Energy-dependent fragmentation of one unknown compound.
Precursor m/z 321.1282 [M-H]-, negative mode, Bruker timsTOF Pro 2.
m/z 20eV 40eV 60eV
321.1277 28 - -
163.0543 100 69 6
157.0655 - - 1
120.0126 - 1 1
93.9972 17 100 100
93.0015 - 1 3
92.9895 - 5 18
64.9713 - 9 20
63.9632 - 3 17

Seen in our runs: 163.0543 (C5H11N2O2S-) tops the low-energy scan, 93.9972 (CH4NO2S-) tops the high-energy scan.
fragments: 163.0543 C5H11N2O2S-; 93.9972 CH4NO2S-; 92.9895 CH3NO2S-; 64.9713 HO2S-; 63.9632 O2S-
formula: C16H22N2O3S
smiles: CNS(=O)(=O)C1CCN(C(=O)Cc2ccc3c(c2)CCC3)C1
